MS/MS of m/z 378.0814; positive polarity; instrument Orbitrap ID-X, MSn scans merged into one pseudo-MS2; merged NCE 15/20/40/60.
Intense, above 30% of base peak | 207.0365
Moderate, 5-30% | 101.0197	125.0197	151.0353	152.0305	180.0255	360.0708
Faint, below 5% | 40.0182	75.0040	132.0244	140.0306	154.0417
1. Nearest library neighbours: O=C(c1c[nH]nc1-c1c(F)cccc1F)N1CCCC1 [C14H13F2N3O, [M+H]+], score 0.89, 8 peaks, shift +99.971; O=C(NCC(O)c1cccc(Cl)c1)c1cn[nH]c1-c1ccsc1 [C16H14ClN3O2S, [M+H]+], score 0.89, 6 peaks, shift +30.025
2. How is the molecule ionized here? [M+H]+
3. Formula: C18H14ClF2N3O2
4. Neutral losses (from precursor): H2O (water) to 360.0708
5. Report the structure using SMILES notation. Clc1cccc(C(O)CNC(=O)c2cn[nH]c2-c2c(F)cccc2F)c1
